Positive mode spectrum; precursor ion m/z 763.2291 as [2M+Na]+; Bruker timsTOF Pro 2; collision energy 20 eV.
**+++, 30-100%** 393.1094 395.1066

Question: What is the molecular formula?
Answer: C19H19ClN4O2
